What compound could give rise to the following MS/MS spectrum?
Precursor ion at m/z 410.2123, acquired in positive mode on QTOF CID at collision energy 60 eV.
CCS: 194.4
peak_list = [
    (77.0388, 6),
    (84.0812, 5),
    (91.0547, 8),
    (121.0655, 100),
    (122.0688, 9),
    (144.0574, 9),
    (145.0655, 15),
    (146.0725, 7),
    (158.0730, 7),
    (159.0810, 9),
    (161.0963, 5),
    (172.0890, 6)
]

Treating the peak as [M+H]+ leaves a neutral of 410.2123 - 1.0073 = 409.2050 Da.
Elemental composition C20H31N3O4S (+3.7 ppm, RDBE 7), picked from 80 formulas within 10 ppm.
Explained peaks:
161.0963 C11H13O+, loss of C9H19N3O3S
159.0810 C11H11O+, loss of C9H21N3O3S
145.0655 C10H9O+, loss of C10H23N3O3S
121.0655 C8H9O+, loss of C12H23N3O3S
91.0547 C7H7+, loss of C13H25N3O4S; benzyl/tropylium
84.0812 C5H10N+, loss of C15H22N2O4S
77.0388 C6H5+, loss of C14H27N3O4S; phenyl
For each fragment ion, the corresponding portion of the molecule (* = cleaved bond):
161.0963 *CCCC(*)c1ccc(OC)cc1
159.0810 *CCCC(*)c1ccc(OC)cc1
145.0655 *CCC(*)c1ccc(OC)cc1
121.0655 *C(*)c1ccc(OC)cc1
The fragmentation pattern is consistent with COc1ccc(C2CCCCCN2CC(=O)N2CCN(S(C)(=O)=O)CC2)cc1, formula C20H31N3O4S.
